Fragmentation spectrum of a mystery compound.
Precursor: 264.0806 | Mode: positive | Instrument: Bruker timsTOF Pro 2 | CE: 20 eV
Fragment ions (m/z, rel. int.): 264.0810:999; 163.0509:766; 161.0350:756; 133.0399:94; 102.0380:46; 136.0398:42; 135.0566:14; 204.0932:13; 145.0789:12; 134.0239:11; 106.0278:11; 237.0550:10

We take [M+H]+, so the intact neutral weighs 264.0806 - 1.0073 = 263.0733 Da.
Q: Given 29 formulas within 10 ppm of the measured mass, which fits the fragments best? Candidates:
C12H13N3O2S +1.8 ppm, 99%
C10H18NO3PS -4.5 ppm, 99%
C7H14ClN7S +5.1 ppm, 99%
C14H14ClNO2 +7.7 ppm, 97%
C13H14NO3P +8.3 ppm, 97%
No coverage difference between C12H13N3O2S and C7H14ClN7S was observed; formula = C12H13N3O2S (+1.8 ppm, RDBE 8).
Fragment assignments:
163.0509 C8H7N2O2+, loss of C4H7NS
161.0350 C8H5N2O2+, loss of C4H9NS
133.0399 C7H5N2O+, loss of C5H9NOS
102.0380 C4H8NS+, loss of C8H6N2O2
We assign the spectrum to 4-{3-methyl-[1,2]oxazolo[5,4-b]pyridine-5-carbonyl}thiomorpholine, formula C12H13N3O2S, SMILES Cc1noc2ncc(C(=O)N3CCSCC3)cc12.
